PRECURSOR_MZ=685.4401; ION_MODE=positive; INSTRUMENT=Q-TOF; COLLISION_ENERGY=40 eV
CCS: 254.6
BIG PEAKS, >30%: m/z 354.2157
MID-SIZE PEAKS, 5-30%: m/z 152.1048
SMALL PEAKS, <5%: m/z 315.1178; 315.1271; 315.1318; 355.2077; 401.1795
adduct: [2M+Na]+
neutral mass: 331.2260
formula: C19H29N3O2
fragments: 354.2157 C19H29N3NaO2+; 152.1048 C7H15NNaO+
groups: alcohol, aniline nitrogen, urea, benzene ring, pyrrolidine
smiles: CN1CCC(CNC(=O)N2CCCC2C(C)(C)O)c2ccccc21
